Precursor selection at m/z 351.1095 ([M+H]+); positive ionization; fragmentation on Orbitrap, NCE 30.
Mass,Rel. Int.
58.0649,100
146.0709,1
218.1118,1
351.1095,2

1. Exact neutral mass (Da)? 350.1024
2. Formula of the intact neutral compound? C13H17F3N4O2S
3. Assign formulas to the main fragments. 58.0649 C3H8N+
4. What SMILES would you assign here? CN(C)CC(=O)N1CCN(C(=O)c2csc(C(F)(F)F)n2)CC1
